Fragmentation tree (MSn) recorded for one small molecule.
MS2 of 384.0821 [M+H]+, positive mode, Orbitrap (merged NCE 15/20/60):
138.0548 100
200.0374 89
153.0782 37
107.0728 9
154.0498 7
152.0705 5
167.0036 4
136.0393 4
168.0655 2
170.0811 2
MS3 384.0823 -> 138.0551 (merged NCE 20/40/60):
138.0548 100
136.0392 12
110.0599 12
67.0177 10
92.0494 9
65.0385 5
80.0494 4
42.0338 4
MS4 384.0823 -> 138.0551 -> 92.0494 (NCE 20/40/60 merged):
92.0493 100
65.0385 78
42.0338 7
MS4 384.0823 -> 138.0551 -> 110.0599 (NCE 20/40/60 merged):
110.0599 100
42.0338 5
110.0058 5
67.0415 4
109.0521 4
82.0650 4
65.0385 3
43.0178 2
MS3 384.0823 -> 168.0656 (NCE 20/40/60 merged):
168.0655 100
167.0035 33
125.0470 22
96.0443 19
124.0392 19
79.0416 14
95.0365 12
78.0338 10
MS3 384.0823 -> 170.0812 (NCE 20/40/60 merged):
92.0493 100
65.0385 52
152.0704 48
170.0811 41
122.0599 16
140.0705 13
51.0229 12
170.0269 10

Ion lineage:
C16H16F2N3O4S+ -(C9H8F2N2O2S)-> C7H8NO2+ -(CH2O2)-> C6H6N+
C16H16F2N3O4S+ -(C9H8F2N2O2S)-> C7H8NO2+ -(CO)-> C6H8NO+
1. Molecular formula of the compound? C16H15F2N3O4S
2. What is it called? pantoprazole
3. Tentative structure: COc1ccnc(C[S+]([O-])c2nc3ccc(OC(F)F)cc3[nH]2)c1OC
